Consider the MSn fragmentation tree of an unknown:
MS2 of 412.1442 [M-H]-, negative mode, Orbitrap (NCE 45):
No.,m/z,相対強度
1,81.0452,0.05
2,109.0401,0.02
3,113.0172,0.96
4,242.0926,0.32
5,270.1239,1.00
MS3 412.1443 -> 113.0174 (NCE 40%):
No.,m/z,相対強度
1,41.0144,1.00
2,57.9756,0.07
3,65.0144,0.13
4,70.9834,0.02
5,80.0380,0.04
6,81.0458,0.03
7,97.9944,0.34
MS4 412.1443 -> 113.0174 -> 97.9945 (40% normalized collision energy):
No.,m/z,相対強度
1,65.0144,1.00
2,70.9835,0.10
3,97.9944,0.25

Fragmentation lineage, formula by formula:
C20H22N5O3S- -(C16H17N3O3)-> C4H5N2S- -(CH3)-> C3H2N2S-
Question: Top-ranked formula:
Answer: C20H23N5O3S
Question: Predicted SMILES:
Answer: Cc1csc(NC(=O)CN2CCC3(CC2)NC(=O)N(Cc2ccccc2)C3=O)n1
